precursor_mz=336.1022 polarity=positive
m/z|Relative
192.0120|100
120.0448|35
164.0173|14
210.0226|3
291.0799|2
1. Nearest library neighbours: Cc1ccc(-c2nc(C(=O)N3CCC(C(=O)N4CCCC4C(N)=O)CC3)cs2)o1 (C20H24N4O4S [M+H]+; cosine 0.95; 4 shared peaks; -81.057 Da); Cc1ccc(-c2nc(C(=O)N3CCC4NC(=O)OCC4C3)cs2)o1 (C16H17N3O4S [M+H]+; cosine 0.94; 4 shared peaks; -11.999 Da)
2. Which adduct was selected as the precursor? [M+H]+
3. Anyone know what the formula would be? C15H17N3O4S
4. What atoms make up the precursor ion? C15H18N3O4S+
5. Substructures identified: amide, alcohol, piperidine, furan, thiazole
6. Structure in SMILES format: Cc1ccc(-c2nc(C(=O)N3CCCC(O)(C(N)=O)C3)cs2)o1
7. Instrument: Bruker timsTOF Pro 2
8. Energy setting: 40 eV
